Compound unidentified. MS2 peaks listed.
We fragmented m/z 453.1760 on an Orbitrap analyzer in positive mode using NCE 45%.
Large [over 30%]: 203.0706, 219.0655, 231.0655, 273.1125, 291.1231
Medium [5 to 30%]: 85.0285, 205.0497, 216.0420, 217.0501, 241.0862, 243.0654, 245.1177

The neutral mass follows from [M+H]+ as 453.1760 - 1.0073 = 452.1687 Da.
129 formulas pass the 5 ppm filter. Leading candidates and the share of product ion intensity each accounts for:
C17H25N8O5P +0.4 ppm, 100%
C15H27F2N8O2PS +0.9 ppm, 100%
C23H32O5S2 -0.9 ppm, 100%
C22H28O10 +1.1 ppm, 100%
C21H26F2N4O3S -1.4 ppm, 100%
Tied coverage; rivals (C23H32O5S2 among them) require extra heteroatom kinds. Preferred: C22H28O10, +1.1 ppm, RDBE 9.
Reading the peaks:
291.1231 C16H19O5+, loss of an anhydrohexose (C6H10O5)
273.1125 C16H17O4+, loss of a hexose (C6H12O6)
243.0654 C14H11O4+, loss of C8H18O6
231.0655 C13H11O4+, loss of C9H18O6
219.0655 C12H11O4+, loss of C10H18O6
216.0420 C12H8O4+, loss of C10H21O6
203.0706 C12H11O3+, loss of C10H18O7
Proposed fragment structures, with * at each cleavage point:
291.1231 *OC(C)(C)C1Cc2c(cc3oc(C)cc(=O)c3c2OC)O1
273.1125 *C(C)(C)C1Cc2c(cc3oc(C)cc(=O)c3c2OC)O1
231.0655 *C1Cc2c(cc3oc(C)cc(=O)c3c2OC)O1
219.0655 *Cc1c(O*)cc2oc(C)cc(=O)c2c1OC
Best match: 5-O-Methylvisammioside (C22H28O10), SMILES COc1c2c(cc3oc(C)cc(=O)c13)OC(C(C)(C)OC1OC(CO)C(O)C(O)C1O)C2
Compound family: 1-benzopyrans
